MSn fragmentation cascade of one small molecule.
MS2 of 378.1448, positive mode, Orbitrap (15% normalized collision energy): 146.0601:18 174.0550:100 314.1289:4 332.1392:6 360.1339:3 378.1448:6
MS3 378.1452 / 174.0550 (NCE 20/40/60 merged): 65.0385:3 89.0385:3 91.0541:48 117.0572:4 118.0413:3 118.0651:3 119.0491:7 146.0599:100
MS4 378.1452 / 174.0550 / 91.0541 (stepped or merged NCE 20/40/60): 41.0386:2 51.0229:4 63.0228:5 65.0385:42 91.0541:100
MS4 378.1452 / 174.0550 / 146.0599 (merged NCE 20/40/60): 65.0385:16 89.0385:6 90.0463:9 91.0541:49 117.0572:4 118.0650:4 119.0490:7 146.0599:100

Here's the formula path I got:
C21H20N3O4+, minus C11H12N2O2 gives C10H8NO2+, minus C3HNO2 gives C7H7+
C21H20N3O4+, minus C11H12N2O2 gives C10H8NO2+, minus CO gives C9H8NO+
PRECURSOR_TYPE: [M+H]+
Elemental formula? C21H19N3O4
What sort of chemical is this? Carboxylic acids and derivatives / Amino acids, peptides, and analogues
What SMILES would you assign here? O=C(CN1Cc2ccccc2C1=O)NC(Cc1c[nH]c2ccccc12)C(=O)O
